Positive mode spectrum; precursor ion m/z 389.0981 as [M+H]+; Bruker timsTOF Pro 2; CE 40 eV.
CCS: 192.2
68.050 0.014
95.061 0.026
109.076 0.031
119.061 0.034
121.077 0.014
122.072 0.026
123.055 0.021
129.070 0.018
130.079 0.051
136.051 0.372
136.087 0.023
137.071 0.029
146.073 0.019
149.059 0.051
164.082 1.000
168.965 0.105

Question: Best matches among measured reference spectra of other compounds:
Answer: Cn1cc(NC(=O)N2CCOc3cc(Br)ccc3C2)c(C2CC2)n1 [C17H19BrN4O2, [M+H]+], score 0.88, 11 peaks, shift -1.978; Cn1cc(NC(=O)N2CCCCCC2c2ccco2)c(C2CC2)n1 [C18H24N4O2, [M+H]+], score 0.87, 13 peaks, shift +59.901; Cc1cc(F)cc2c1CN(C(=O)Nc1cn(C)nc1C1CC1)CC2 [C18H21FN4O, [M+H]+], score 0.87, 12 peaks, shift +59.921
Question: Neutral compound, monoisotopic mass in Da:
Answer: 388.0899
Question: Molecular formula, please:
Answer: C18H21BrN4O
Question: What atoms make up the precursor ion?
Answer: C18H22BrN4O+
Question: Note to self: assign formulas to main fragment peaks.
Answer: 168.965 C7H6Br+, 164.082 C8H10N3O+, 149.059 C7H7N3O+, 136.051 C6H6N3O+, 130.079 C10H10+
Question: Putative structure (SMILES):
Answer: Cn1cc(NC(=O)N2CC(Cc3ccccc3Br)C2)c(C2CC2)n1
